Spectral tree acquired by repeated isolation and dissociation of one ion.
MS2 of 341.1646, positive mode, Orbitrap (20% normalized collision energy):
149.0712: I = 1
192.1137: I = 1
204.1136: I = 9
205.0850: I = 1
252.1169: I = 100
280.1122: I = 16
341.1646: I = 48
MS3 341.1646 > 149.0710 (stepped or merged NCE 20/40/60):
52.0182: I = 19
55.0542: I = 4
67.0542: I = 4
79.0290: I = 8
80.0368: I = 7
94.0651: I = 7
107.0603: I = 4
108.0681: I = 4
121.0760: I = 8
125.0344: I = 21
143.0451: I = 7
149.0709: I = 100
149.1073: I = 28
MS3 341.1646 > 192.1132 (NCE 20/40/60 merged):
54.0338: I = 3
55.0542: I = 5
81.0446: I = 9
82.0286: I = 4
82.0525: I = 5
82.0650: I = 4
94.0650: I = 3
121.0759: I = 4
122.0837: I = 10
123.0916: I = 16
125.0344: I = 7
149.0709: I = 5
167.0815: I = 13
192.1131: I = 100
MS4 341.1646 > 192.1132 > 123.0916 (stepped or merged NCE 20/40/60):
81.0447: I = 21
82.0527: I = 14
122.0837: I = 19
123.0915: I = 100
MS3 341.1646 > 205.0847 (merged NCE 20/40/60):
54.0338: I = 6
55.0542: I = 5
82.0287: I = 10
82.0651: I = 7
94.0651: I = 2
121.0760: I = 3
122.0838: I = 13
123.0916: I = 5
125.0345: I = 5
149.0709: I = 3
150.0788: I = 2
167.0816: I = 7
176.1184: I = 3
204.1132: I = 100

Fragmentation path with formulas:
C15H25N4O3S+ -(C7H16N2O2S)-> C8H9N2O+
C15H25N4O3S+ -(C5H11NO2S)-> C10H14N3O+ -(C3H3NO)-> C7H11N2+
C15H25N4O3S+ -(C5H14NOS)-> C10H11N3O2+
{"adduct": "[M+H]+", "formula": "C15H24N4O3S", "smiles": "CON(C)C(=O)C(CCSC)NC(=O)c1cnc2n1CCCC2"}
